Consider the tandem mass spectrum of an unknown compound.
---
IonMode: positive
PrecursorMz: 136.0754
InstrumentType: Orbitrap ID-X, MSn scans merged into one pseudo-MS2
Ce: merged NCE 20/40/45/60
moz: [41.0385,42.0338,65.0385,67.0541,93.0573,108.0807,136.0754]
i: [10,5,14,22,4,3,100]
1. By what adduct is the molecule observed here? [M+H-H2O]+
2. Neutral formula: C8H11NO2
3. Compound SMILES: Cc1cc(C(=O)O)c(C)n1C
4. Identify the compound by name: 1,2,5-trimethyl-1H-pyrrole-3-carboxylic acid
